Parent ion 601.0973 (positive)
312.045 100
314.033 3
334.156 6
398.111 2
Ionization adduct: [2M+Na]+. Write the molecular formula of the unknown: C12H16ClNO3S. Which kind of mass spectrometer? Bruker timsTOF Pro 2. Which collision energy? 20 eV. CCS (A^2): 233.8.
